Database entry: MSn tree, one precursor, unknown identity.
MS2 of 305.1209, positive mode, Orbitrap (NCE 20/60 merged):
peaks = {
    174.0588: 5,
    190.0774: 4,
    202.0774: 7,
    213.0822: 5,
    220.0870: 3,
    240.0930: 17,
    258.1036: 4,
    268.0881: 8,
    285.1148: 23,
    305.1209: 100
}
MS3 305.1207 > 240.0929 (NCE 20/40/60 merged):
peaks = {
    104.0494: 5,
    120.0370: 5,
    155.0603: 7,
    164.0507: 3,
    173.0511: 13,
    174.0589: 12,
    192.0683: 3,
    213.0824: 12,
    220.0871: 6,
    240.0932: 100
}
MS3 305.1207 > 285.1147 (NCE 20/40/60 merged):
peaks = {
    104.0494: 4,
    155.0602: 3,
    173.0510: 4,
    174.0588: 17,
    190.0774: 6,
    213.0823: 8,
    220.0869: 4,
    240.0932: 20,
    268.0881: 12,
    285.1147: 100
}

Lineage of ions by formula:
C15H15F2N4O+ -(CH4FNO)-> C14H11FN3+
C15H15F2N4O+ -(FH)-> C15H14FN4O+
1. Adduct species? [M+H]+
2. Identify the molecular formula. C15H14F2N4O
3. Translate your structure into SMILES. C(N)(=O)C1(F)CCN(c2ncnc(-c3ccccc3)c2F)C1
